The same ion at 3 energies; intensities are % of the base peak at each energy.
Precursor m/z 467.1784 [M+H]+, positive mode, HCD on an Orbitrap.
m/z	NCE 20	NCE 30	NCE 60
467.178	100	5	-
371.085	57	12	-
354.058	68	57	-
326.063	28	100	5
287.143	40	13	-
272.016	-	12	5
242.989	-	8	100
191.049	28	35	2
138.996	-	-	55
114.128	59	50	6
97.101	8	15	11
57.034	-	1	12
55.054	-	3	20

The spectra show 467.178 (C21H31N4O4S2+) as the strongest signal at low energy, with 242.989 (C8H7N2O3S2+) taking its place at high energy.
Give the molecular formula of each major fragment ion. 371.085 C14H19N4O4S2+; 354.058 C14H16N3O4S2+; 242.989 C8H7N2O3S2+; 191.049 C6H11N2O3S+; 114.128 C7H16N+; 97.101 C7H13+; 57.034 C3H5O+; 55.054 C4H7+. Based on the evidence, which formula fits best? C21H30N4O4S2. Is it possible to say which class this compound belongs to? Piperidinecarboxylic acids and derivatives. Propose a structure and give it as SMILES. CCc1nc(-c2csc(S(=O)(=O)N3CCCC(C(=O)NC4CCC(C)CC4)C3)c2)no1. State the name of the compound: 1-{[4-(5-ETHYL-1,2,4-OXADIAZOL-3-YL)THIOPHEN-2-YL]SULFONYL}-N-(4-METHYLCYCLOHEXYL)PIPERIDINE-3-CARBOXAMIDE.
